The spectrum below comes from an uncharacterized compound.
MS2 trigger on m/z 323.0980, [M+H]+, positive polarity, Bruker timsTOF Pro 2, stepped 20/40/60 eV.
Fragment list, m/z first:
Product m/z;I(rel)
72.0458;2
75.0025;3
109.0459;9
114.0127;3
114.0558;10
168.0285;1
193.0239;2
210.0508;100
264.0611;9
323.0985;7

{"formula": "C14H15FN4O2S", "smiles": "CC(=O)NCCC(=O)Nc1nnc(Cc2ccccc2F)s1"}
